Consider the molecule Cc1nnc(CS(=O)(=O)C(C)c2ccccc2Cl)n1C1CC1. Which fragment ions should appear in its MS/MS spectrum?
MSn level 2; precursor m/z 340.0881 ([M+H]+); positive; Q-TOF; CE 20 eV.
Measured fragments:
tall [30-100%]: m/z 137.095,202.065
medium [5-30%]: m/z 122.072 [C6H8N3+],139.031 [C8H8Cl+],240.150,276.127,340.088 [C15H19ClN3O2S+]
